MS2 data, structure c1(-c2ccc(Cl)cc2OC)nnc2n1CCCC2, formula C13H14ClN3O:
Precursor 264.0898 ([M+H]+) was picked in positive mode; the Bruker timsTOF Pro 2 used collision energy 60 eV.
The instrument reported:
95.061 Th / 34
141.010 Th / 28 "C7H6ClO+"
154.006 Th / 100
209.035 Th / 21 "C9H8ClN3O+"
222.044 Th / 18 "C10H9ClN3O+"
248.059 Th / 69 "C12H11ClN3O+"
